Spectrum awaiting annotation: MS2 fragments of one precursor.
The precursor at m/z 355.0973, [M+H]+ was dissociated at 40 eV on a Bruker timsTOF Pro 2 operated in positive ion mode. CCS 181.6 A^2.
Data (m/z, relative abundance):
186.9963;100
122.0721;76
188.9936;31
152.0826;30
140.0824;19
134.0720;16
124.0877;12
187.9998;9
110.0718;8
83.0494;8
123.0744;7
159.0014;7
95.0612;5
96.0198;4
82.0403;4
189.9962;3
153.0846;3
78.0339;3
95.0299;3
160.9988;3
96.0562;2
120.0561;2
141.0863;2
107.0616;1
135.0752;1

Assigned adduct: [M+H]+. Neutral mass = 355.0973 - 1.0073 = 354.0900 Da.
Within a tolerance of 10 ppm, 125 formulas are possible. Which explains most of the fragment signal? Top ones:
C15H16ClFN4O3 +1.5 ppm, 97%
C14H16FN4O4P +2.0 ppm, 100%
C13H15FN6O3S -2.9 ppm, 100%
Both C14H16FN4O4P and C15H16ClFN4O3 rationalize the MS/MS pattern to the same extent, and the correct formula is C15H16ClFN4O3 (+1.5 ppm, RDBE 9).
Consistent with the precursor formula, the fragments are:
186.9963 C8H5ClFO2+, loss of C7H12N4O
159.0014 C7H5ClFO+, loss of C8H12N4O2
110.0718 C5H8N3+, loss of C10H9ClFNO3
83.0494 C5H7O+, loss of C10H10ClFN4O2
82.0403 C3H4N3+, loss of C12H13ClFNO3
78.0339 C5H4N+, loss of C10H13ClFN3O3
These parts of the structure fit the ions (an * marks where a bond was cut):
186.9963 *C(=O)c1cc(OC)cc(Cl)c1F
159.0014 *c1cc(OC)cc(Cl)c1F
83.0494 *CC1CCOC1*
82.0403 *C(*)c1ncn[nH]1
Match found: C15H16ClFN4O3 / COc1cc(Cl)c(F)c(C(=O)NCC2CCOC2c2ncn[nH]2)c1
